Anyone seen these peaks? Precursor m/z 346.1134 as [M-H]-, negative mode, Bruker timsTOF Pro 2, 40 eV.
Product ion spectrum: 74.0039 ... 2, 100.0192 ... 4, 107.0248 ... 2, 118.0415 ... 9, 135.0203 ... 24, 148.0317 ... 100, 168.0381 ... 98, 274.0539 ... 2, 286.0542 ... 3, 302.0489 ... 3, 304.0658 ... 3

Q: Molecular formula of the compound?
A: C16H15F2N5O2
Q: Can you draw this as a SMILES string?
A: CC(C)Oc1ncccc1NC(=O)c1ccc2nnc(C(F)F)n2c1
